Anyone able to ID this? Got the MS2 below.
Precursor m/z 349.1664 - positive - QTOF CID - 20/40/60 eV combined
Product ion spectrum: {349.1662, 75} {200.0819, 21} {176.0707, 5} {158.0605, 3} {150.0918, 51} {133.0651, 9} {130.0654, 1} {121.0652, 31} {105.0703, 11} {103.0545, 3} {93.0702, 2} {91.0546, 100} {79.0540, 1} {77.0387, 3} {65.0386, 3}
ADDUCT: [M+H]+
FORMULA: C20H20N4O2
SMILES: O=C(Nc1ccn(Cc2ccccc2)n1)N1CCc2ccc(O)cc2C1
NAME: N-(1-benzyl-1H-pyrazol-3-yl)-7-hydroxy-1,2,3,4-tetrahydroisoquinoline-2-carboxamide
